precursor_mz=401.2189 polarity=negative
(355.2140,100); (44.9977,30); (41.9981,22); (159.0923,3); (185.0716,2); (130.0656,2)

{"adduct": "[M+HCOO]-", "formula": "C20H28N4O2", "precursor_ion": "C21H29N4O4-", "smiles": "O=C(NCCc1c[nH]c2ccccc12)N1CCCC1CN1CCOCC1", "instrument": "Orbitrap ID-X", "collision_energy": "NCE 15/20/60 merged"}
